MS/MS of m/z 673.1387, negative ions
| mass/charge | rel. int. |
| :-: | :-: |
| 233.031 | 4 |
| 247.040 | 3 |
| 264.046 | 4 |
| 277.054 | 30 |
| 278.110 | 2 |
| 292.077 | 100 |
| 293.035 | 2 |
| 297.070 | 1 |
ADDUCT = [2M-H]-
FORMULA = C14H15N3O5S
INSTRUMENT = Bruker timsTOF Pro 2
COLLISION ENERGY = 60 eV
CCS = 234.6
